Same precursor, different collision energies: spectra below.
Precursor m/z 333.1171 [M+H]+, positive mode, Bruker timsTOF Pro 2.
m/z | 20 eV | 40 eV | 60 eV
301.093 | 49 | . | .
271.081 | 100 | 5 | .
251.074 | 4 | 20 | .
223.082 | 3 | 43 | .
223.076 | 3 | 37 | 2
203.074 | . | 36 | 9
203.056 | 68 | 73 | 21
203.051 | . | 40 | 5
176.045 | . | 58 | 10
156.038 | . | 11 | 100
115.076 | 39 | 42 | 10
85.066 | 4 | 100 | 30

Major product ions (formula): 301.093 C12H12F3N4O2+; 251.074 C11H9F2N4O+; 203.056 C9H7N4O2+; 176.045 C8H6N3O2+; 115.076 C6H11O2+; 85.066 C5H9O+. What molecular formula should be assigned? C13H15F3N4O3. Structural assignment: COC1(c2nc(-c3cn(C)nc3C(F)(F)F)no2)CCOCC1.
